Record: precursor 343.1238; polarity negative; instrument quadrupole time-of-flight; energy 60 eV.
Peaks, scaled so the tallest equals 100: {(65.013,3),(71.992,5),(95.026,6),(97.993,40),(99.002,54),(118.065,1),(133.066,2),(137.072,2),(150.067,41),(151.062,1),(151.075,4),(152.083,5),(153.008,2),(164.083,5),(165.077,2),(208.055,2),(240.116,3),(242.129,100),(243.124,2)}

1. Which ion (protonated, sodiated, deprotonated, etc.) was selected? [M-H]-
2. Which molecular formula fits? C17H20N4O2S
3. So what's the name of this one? 1-[carbamoyl(phenyl)methyl]-N-(1,3-thiazol-2-yl)piperidine-4-carboxamide
4. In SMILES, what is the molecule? NC(=O)C(c1ccccc1)N1CCC(C(=O)Nc2nccs2)CC1
